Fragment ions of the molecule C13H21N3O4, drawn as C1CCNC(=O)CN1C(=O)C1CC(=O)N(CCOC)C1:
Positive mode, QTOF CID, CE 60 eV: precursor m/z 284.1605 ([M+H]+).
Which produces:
151.0857 26 C8H11N2O+
138.0918 34 C8H12NO+
138.0544 36 C7H8NO2+
135.0539 30 C7H7N2O+
124.0400 32 C6H6NO2+
115.0865 26 C5H11N2O+
113.0716 65 C5H9N2O+
112.0752 27 C6H10NO+
110.0607 999 C6H8NO+
108.0448 35 C6H6NO+
88.0760 201 C4H10NO+
84.0443 43 C4H6NO+
82.0653 808 C5H8N+
81.0350 42 C5H5O+
80.0508 56 C5H6N+
70.0641 32 C4H8N+
67.0413 47 C4H5N+
